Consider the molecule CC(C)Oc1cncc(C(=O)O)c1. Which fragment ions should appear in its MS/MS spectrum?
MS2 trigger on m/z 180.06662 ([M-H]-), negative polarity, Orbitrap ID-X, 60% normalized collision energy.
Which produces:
65.00279 5
68.01374 5
93.02152 100
96.00865 13
109.01650 19
